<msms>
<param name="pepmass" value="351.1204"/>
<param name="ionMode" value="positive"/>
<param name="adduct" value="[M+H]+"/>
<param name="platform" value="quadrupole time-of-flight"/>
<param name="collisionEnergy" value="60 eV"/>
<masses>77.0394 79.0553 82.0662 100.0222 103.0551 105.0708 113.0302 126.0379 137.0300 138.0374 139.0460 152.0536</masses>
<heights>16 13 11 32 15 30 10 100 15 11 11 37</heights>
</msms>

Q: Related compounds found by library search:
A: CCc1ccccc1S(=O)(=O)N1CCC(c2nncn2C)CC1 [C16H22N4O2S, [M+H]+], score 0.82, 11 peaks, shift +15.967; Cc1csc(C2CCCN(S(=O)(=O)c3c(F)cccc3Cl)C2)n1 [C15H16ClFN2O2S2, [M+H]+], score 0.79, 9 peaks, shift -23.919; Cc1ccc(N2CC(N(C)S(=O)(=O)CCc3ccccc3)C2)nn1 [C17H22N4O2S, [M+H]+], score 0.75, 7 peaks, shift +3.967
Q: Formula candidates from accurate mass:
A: C25H18S (+0.6 ppm), C17H22N2O2S2 (+2.4 ppm), C10H22F3N4O2PS (-6.3 ppm); 101 CHNOPSFCl formulas within 10 ppm
Q: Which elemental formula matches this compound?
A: C17H22N2O2S2
Q: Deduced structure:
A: CCc1ccccc1S(=O)(=O)N1CCCC(c2nc(C)cs2)C1
